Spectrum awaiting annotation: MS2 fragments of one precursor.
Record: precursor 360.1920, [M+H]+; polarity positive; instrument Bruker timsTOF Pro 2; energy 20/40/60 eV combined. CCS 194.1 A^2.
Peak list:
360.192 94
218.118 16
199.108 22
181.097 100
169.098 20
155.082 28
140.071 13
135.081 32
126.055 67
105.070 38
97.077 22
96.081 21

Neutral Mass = 359.1845
Precursor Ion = C19H26N3O4+
Fragments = 181.097 C9H13N2O2+, 155.082 C7H11N2O2+, 135.081 C9H11O+, 126.055 C6H8NO2+, 105.070 C8H9+
Formula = C19H25N3O4
Rdbe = 9
Groups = amide, lactam, benzene ring
Smiles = CNC(=O)C1CC(=O)N(C2CN(C(=O)COc3cc(C)cc(C)c3)C2)C1
